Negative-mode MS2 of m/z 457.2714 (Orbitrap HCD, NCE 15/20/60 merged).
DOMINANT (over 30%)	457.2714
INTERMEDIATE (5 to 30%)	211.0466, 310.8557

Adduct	[M+Cl]-
Formula	C25H42O5
